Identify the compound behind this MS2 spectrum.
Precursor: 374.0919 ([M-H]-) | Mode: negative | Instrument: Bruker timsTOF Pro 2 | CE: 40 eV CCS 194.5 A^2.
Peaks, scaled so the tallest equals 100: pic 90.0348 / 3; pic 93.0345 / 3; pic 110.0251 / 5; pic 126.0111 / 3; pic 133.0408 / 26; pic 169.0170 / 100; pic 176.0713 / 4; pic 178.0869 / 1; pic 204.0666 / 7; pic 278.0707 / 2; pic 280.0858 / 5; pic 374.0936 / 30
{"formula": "C18H18ClN3O4", "smiles": "NC(=O)c1ccc(NC(=O)C2CCN(C(=O)c3ccoc3)CC2)cc1Cl"}
